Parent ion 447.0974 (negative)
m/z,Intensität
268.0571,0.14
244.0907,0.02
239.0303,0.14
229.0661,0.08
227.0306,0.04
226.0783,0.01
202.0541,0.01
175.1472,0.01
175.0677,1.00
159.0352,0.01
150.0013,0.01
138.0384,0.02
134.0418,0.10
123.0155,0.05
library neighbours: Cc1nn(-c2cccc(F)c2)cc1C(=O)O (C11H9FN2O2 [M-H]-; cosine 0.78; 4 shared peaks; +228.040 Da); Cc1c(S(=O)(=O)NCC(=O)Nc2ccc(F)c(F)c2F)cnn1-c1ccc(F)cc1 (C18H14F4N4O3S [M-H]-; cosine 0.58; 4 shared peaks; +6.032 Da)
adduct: [M-H]-
neutral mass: 448.1039
formula: C20H21FN4O3S2
name: 2-[N-methyl-1-(4-fluorophenyl)-5-methyl-1H-pyrazole-4-sulfonamido]-N-[2-(methylsulfanyl)phenyl]acetamide
smiles: CSc1ccccc1NC(=O)CN(C)S(=O)(=O)c1cnn(-c2ccc(F)cc2)c1C
instrument: Bruker timsTOF Pro 2
collision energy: 40 eV
ccs: 197.0
